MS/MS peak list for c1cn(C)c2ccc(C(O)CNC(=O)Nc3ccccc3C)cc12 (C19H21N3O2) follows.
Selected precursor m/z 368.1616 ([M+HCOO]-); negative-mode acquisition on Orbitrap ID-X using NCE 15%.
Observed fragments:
322.1551  53 (C19H20N3O2-) | 215.0816  86 (C12H11N2O2-) | 44.9977  100
